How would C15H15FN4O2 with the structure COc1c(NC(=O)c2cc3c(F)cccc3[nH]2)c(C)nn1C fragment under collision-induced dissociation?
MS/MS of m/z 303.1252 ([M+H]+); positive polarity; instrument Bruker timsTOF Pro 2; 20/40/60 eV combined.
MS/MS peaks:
     Peak ProductMz Rel. Int. annotation
        1    69.045        36
        2   107.029       283
        3   109.043        35    C7H6F+
        4   127.075       111
        5   134.041       192   C8H5FN+
        6   136.056       117   C8H7FN+
        7   140.082        95
        8   142.098       130 C6H12N3O+
        9   153.054       107 C6H7N3O2+
       10   162.036       395  C9H5FNO+
       11   168.077       261 C7H10N3O2+
       12   303.126      1000 C15H16FN4O2+
